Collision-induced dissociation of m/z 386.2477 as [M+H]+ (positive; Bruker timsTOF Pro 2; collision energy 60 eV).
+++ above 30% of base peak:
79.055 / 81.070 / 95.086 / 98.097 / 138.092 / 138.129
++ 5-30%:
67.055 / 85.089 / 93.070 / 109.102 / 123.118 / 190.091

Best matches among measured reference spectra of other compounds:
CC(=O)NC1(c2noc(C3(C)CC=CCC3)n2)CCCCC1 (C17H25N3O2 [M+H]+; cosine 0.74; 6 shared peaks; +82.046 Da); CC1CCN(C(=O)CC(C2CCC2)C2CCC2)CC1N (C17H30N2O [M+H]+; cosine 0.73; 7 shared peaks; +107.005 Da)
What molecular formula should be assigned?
C19H35N3O3S
Peak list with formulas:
138.129 C9H16N+, 138.092 C8H12NO+, 123.118 C9H15+, 98.097 C6H12N+, 95.086 C7H11+, 81.070 C6H9+, 79.055 C6H7+, 67.055 C5H7+
Q: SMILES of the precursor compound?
CCS(=O)(=O)N1CCC(CNC(=O)N2CC3(CCCC3)C2C(C)C)CC1
